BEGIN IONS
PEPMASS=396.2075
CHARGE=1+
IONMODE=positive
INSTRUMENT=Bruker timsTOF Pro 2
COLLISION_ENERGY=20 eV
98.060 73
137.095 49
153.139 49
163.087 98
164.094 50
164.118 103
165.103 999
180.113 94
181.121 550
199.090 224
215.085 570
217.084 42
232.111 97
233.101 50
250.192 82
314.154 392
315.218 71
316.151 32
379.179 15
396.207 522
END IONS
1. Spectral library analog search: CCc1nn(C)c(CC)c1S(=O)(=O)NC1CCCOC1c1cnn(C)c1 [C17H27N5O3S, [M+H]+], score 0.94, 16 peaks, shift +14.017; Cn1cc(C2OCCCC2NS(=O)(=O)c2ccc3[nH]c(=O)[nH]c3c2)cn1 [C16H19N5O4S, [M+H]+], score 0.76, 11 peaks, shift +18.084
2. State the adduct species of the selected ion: [M+H]+
3. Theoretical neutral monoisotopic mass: 395.1991
4. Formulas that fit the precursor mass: C18H29N5O3S (+2.8 ppm), C16H31F2N5S2 (+3.4 ppm), C17H33NO7S (+6.2 ppm), C19H30N3O4P (+7.2 ppm), C15H31ClFN7S (-8.1 ppm); 62 CHNOPSFCl formulas within 10 ppm
5. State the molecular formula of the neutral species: C18H29N5O3S
6. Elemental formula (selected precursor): C18H30N5O3S+
7. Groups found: sulfonamide; pyrazole
8. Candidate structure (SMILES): Cc1nn(CC(C)C)c(C)c1S(=O)(=O)NC1CCCOC1c1cnn(C)c1
